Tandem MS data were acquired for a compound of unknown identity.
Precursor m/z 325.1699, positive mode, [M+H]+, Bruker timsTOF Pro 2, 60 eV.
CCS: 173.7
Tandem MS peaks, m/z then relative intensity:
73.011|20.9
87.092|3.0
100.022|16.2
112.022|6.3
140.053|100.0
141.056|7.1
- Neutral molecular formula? C15H24N4O2S
- Detected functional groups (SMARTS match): amide, secondary amine, piperazine, thiazole
- Structure, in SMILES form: O=C(C)N1CCN(C(=O)CNC(C)(C)c2ncc(C)s2)CC1
- Which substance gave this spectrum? 1-(4-acetylpiperazin-1-yl)-2-{[2-(5-methyl-1,3-thiazol-2-yl)propan-2-yl]amino}ethan-1-one
